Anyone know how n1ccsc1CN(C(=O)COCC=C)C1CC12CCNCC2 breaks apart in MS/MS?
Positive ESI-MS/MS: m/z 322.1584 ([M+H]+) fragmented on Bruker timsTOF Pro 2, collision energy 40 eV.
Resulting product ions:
m/z 96.0815 I 20
m/z 98.0070 I 100
m/z 108.0818 I 38
m/z 110.0973 I 57
m/z 122.0974 I 23
m/z 127.0336 I 22
m/z 141.0490 I 28
m/z 213.0698 I 15
